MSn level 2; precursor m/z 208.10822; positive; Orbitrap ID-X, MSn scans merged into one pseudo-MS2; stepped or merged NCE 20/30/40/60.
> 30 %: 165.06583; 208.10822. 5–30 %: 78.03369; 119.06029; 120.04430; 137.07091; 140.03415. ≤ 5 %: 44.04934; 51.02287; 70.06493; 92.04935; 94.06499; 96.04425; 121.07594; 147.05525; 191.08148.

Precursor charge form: [M+H]+. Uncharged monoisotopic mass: 207.1008. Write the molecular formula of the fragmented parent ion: C10H14N3O2+. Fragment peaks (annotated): 165.06583 C8H9N2O2+, 137.07091 C7H9N2O+, 119.06029 C7H7N2+. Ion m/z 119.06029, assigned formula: C7H7N2+. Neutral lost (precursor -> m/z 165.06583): C2H5N. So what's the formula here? C10H13N3O2. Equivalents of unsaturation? 6. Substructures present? carboxylic acid; secondary amine; pyridine; piperazine. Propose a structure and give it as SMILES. O=C(O)c1ccc(N2CCNCC2)nc1.
